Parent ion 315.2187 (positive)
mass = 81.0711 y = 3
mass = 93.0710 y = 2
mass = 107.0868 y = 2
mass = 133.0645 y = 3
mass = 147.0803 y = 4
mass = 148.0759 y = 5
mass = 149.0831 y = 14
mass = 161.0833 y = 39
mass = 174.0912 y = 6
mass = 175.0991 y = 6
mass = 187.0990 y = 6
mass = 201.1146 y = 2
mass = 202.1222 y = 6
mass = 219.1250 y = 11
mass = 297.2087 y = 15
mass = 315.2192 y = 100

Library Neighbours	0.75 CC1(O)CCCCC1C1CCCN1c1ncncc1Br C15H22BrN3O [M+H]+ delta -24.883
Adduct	[M+H]+
Formula	C18H26N4O
Fragments	297.2087 C18H25N4+, 219.1250 C11H15N4O+, 187.0990 C10H11N4+, 161.0833 C8H9N4+, 149.0831 C7H9N4+
Rdbe	8
Smiles	Cn1ncc2c(N3CCCC3C3CCCCC3(C)O)ccnc21
Name	1-methyl-2-(1-{1-methyl-1H-pyrazolo[3,4-b]pyridin-4-yl}pyrrolidin-2-yl)cyclohexan-1-ol
Instrument	Bruker timsTOF Pro 2
Collision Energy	40 eV
Ccs	175.4
